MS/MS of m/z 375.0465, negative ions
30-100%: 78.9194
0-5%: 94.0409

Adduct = [M-H]-
Formula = C16H17BrN4O2
Fragments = 94.0409 C4H4N3-, 78.9194 Br-
Smiles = O=C(O)c1ccc(CN2CCN(c3cnccn3)CC2)c(Br)c1
Instrument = Bruker timsTOF Pro 2
Collision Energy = 60 eV
Ccs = 191.1
